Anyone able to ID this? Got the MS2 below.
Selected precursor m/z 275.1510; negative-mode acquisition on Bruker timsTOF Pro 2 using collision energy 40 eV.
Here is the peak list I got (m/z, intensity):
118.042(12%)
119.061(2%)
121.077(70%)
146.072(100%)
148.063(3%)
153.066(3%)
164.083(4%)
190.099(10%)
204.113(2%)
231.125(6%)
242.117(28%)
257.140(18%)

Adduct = [M-H-H2O]-
Formula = C14H22N4O3
Smiles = OCC1CCCN1c1cc(NCC2COCCO2)ncn1
